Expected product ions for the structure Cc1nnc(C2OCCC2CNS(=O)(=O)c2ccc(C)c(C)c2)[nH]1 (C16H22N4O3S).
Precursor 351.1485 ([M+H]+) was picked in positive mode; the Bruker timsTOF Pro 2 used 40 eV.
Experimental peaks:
136.087 100 C7H10N3+
105.070 64 C8H9+
166.098 31 C8H12N3O+
169.033 30 C8H9O2S+
154.098 28 C7H12N3O+
138.103 10 C7H12N3+
148.088 9 C8H10N3+
124.088 8 C6H10N3+
95.061 7
134.072 4 C7H8N3+
78.034 4 C5H4N+
96.057 4 C4H6N3+
133.077 3 C8H9N2+
110.036 3 C4H4N3O+
103.055 3 C8H7+
153.037 3 C8H9OS+
79.055 3
123.080 3
163.099 3 C8H11N4+
112.051 2 C4H6N3O+
